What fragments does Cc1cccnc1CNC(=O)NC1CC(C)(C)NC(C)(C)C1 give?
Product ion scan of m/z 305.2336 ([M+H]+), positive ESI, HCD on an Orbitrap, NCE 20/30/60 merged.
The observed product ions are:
above 30% of base peak at m/z 58.0649; 123.0914; 124.0753; 149.0706; 183.1489.
5-30% at m/z 81.0695; 106.0648; 110.0596; 157.1696; 305.2330.
below 5% at m/z 79.0539; 84.0441; 84.0804; 140.1429.
